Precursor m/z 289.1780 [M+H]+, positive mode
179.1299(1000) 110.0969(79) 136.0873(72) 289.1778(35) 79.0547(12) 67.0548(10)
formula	C14H20N6O
precursor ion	C14H21N6O+
groups	tertiary amine, piperidine
smiles	c1ncn(CC2CCCN(Cc3nc(C4CC4)no3)C2)n1
instrument	Bruker timsTOF Pro 2
collision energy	20/40/60 eV combined
ccs	168.4
